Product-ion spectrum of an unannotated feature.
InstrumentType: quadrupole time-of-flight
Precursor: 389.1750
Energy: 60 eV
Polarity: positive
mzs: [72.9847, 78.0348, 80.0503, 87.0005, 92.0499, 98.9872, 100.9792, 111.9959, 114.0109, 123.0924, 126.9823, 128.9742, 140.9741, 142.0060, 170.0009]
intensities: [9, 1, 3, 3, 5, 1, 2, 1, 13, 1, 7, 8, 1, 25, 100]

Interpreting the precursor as [M+H]+ gives M = 389.1750 - 1.0073, i.e. 388.1677 Da.
Taking C20H25ClN4O2 from the 107 candidates at 10 ppm (+2.9 ppm error, RDBE 10).
Assign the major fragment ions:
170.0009 C7H5ClNO2+, loss of C13H21N3
142.0060 C6H5ClNO+, loss of C14H21N3O
114.0109 C5H5ClN+, loss of C15H21N3O2
92.0499 C6H6N+, loss of C14H20ClN3O2
80.0503 C5H6N+, loss of C15H20ClN3O2
Structure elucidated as COc1ncc(C(=O)N2CCCC(N(C)Cc3ccccn3)CC2)cc1Cl; its formula is C20H25ClN4O2.
